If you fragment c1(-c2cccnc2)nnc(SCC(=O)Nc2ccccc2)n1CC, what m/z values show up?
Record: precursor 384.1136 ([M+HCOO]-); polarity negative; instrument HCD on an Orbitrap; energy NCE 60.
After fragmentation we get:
HIGH [30-100%]:
177.023 205.054
MID [5-30%]:
57.975 [CNS-] 69.045 173.082 176.015 236.093
LOW [0-5%]:
44.998 191.038
